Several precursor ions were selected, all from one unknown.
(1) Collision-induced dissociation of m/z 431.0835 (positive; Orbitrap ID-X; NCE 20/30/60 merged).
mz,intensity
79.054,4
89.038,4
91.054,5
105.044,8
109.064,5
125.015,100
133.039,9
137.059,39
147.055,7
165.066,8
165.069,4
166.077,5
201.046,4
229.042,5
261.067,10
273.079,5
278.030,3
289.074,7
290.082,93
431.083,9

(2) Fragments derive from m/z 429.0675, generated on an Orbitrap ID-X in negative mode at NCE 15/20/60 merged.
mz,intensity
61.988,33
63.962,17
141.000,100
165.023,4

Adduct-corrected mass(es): 430.0762 from 431.0835 as [M+H]+; 430.0748 from 429.0675 as [M-H]-.
MolecularFormula: C21H19ClN2O4S. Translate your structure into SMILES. COc1cccc(C=NNS(=O)(=O)c2ccccc2)c1OCc1cccc(Cl)c1.
